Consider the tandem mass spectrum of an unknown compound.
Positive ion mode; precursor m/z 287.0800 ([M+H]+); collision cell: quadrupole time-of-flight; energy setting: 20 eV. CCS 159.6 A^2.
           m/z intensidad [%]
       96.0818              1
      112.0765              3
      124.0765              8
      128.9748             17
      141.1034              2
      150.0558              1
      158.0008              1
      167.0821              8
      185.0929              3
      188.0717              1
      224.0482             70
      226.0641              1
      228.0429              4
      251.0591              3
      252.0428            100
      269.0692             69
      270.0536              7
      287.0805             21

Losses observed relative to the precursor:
H3N (ammonia) to 270.0536, H2O (water) to 269.0692
Formula:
C12H15ClN2O4
SMILES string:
NC(=O)CC1(O)CCCN(C(=O)c2ccc(Cl)o2)C1
